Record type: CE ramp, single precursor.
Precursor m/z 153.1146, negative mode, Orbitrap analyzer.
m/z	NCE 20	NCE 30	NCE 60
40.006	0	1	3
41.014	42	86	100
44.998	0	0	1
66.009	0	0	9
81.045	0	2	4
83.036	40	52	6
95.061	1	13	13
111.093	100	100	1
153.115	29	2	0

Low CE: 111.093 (C6H11N2-) most intense. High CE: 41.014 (CHN2-) most intense.
adduct: [M-H]-
fragments: 111.093 C6H11N2-, 95.061 C5H7N2-, 83.036 C2H3N4-, 41.014 CHN2-
formula: C7H14N4
class: Guanidines
smiles: CCC(C)(C)N=C(N)NC#N
name: Guancydine
